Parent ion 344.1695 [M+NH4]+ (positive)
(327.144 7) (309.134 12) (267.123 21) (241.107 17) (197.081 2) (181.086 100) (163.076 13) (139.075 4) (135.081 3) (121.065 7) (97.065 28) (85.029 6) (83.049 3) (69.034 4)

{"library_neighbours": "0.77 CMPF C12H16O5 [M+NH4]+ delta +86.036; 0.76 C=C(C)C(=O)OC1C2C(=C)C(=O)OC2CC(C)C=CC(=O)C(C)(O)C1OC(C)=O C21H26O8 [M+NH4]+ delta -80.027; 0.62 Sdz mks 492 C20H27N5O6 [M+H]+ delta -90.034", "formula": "C16H22O7", "class": "Carboxylic acids and derivatives / Tricarboxylic acids and derivatives", "smiles": "CC=CC(=O)OC1C=CC(O)C(OC(C)=O)CCC(=O)OC1C", "instrument": "Orbitrap ID-X", "collision_energy": "NCE 15%"}
